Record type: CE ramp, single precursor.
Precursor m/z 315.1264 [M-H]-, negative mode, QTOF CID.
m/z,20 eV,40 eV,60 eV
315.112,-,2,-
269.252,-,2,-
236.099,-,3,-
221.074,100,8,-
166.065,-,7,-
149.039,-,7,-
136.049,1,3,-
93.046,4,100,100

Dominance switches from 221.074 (C11H10FN2O2-) to 93.046 (C5H5N2-) across the collision energy range.
What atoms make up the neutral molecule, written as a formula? C16H17FN4O2
Propose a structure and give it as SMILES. NC(=O)C(CNC(=O)Nc1ccncc1)Cc1ccc(F)cc1
